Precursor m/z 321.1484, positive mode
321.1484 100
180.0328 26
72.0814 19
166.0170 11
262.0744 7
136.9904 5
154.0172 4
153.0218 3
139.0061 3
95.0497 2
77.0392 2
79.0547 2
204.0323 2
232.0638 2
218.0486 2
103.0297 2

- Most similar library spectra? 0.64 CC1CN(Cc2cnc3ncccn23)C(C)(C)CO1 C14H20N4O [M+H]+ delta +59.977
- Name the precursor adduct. [M+H]+
- Which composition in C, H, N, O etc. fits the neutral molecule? C16H21ClN4O
- Give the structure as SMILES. c1c(C#N)cnc(N2CC3COCC3(CN(C)CC)C2)c1Cl
- Instrument: Bruker timsTOF Pro 2
- Energy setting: 20/40/60 eV combined
